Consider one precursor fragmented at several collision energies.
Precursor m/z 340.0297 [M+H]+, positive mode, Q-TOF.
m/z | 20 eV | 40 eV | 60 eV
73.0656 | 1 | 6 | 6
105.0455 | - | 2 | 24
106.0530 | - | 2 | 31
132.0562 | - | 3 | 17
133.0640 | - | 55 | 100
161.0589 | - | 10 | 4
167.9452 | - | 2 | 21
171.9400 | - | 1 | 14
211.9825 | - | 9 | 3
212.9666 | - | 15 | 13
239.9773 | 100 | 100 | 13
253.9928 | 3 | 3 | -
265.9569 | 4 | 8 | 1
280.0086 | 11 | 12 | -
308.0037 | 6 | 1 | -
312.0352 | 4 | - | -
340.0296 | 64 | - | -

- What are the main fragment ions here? 280.0086 C11H11BrN3O+; 239.9773 C8H7BrN3O+; 132.0562 C7H6N3+
- Neutral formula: C13H14BrN3O3
- Enter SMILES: CCC(OC)C(=O)Nc1cc(-c2ccc(Br)o2)ncn1
- Compound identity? N-[6-(5-bromofuran-2-yl)pyrimidin-4-yl]-2-methoxybutanamide
